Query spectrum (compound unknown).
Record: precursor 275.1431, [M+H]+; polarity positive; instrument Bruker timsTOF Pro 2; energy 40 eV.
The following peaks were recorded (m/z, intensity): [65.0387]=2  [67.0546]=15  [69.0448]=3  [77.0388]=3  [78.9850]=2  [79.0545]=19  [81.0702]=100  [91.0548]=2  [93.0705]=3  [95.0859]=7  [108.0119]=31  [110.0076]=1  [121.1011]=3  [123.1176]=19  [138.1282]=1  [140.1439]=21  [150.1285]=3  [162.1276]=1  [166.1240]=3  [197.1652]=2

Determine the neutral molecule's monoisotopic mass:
274.1351
Ion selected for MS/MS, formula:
C12H23N2O3S+
Label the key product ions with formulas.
140.1439 C9H18N+, 123.1176 C9H15+, 108.0119 C2H6NO2S+, 81.0702 C6H9+, 79.0545 C6H7+
What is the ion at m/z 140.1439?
C9H18N+
What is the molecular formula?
C12H22N2O3S
Report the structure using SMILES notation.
O=S(C)(=O)NCC(=O)N1CCCC1C1CCCC1
